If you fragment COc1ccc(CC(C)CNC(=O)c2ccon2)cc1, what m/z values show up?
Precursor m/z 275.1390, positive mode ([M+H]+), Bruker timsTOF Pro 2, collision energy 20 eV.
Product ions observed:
# MAJOR (> 30 %)
121.0653 [C8H9O+]
# MODERATE (5–30 %)
113.0350 [C4H5N2O2+],163.1122 [C11H15O+],167.0820 [C8H11N2O2+],275.1400 [C15H19N2O3+]
# MINOR (≤ 5 %)
96.0087 [C4H2NO2+],125.0351 [C5H5N2O2+]
